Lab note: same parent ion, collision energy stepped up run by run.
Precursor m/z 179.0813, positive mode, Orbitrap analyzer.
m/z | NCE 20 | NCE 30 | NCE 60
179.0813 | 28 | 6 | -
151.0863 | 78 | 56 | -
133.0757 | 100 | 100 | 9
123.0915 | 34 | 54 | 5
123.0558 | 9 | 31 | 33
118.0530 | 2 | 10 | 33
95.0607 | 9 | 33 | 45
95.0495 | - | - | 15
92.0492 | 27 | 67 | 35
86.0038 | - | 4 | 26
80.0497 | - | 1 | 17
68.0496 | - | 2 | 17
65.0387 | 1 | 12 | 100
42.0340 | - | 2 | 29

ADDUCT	[M+H-H2O]+
FRAGMENTS	151.0863 C8H11N2O+, 133.0757 C8H9N2+, 123.0915 C7H11N2+, 123.0558 C6H7N2O+, 118.0530 C7H6N2+, 95.0607 C5H7N2+, 92.0492 C6H6N+
FORMULA	C9H12N2O3
SMILES	Cn1cc(C(=O)O)c(C2CCOC2)n1
